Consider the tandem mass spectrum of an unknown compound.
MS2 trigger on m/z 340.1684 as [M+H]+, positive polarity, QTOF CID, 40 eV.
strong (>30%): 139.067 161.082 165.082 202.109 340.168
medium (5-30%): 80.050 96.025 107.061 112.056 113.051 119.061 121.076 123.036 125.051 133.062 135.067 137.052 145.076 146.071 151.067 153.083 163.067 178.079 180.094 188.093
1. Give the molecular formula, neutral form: C17H18FN7
2. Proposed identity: 1-{3-cyclopropyl-[1,2,4]triazolo[4,3-b]pyridazin-6-yl}-4-(3-fluoropyridin-2-yl)piperazine
3. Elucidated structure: n1cccc(F)c1N1CCN(c2ccc3nnc(C4CC4)n3n2)CC1
